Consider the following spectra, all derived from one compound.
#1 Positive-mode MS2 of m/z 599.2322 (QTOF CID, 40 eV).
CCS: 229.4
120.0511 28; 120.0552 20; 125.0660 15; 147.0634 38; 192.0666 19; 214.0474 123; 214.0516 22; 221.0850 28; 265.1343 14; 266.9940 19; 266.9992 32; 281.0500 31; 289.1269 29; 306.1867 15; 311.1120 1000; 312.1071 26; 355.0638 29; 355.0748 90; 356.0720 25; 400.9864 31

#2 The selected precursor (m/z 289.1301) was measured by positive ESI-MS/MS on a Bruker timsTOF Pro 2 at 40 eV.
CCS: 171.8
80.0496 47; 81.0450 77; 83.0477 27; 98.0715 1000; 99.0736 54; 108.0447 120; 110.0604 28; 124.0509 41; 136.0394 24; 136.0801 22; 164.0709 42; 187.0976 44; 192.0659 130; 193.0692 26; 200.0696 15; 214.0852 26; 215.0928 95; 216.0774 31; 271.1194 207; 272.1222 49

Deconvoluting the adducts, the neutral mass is 288.1215 from 599.2322 as [2M+Na]+; 288.1228 from 289.1301 as [M+H]+.
{"formula": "C14H16N4O3", "fragments": "from the [M+H]+ precursor, 271.1194 C14H15N4O2+, 215.0928 C11H11N4O+, 192.0659 C10H10NO3+, 108.0447 C6H6NO+, 98.0715 C4H8N3+", "smiles": "CCC(=O)Nc1ccc(O)c(C(=O)Nc2ccn(C)n2)c1"}
